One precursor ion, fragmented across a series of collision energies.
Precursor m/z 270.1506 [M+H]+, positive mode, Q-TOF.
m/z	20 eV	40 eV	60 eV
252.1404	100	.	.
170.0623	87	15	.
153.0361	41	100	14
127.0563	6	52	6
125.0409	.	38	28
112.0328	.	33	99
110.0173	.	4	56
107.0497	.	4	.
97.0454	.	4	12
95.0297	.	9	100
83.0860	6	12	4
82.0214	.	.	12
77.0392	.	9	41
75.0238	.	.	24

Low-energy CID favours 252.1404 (C14H19FNO2+), whereas high-energy CID favours 95.0297 (C6H4F+).
Fragment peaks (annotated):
252.1404 C14H19FNO2+; 170.0623 C8H9FNO2+; 153.0361 C8H6FO2+; 127.0563 C7H8FO+; 125.0409 C7H6FO+; 112.0328 C6H5FO+; 110.0173 C6H3FO+; 97.0454 C6H6F+
Molecular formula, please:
C14H20FNO3
SMILES:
COc1cc(C(=O)NC(C)(C)C(C)(C)O)ccc1F
